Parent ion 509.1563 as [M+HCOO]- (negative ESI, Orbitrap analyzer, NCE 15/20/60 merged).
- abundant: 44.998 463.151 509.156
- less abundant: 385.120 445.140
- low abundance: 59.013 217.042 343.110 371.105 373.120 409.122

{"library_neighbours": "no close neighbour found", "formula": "C24H29ClO7", "precursor_ion": "C25H30ClO9-", "name": "Bexagliflozin", "smiles": "OCC1OC(c2ccc(Cl)c(Cc3ccc(OCCOC4CC4)cc3)c2)C(O)C(O)C1O"}
